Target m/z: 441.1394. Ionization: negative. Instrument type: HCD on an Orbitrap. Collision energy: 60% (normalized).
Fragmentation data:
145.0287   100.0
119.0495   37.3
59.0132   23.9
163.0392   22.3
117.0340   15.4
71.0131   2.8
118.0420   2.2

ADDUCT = [M-H]-
NEUTRAL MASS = 442.1475
PRECURSOR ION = C20H25O11-
FRAGMENTS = 163.0392 C9H7O3-, 145.0287 C9H5O2-, 119.0495 C8H7O-, 117.0340 C8H5O-, 59.0132 C2H3O2-
DIAGNOSTIC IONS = 163.0392 = coumarate; 59.0132 = acetate or sugar cross-ring ion
FORMULA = C20H26O11
RDBE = 8
CLASS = Lipids and lipid-like molecules / Glycerolipids
NP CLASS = Shikimates and Phenylpropanoids > Phenylpropanoids (C6-C3)
GROUPS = ester, phenol, alcohol, glycoside, benzene ring
SMILES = CC(=O)OCC(COC(=O)C=Cc1ccc(O)cc1)OC1OC(CO)C(O)C(O)C1O
NAME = Regaloside B
MAIN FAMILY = Liliaceae
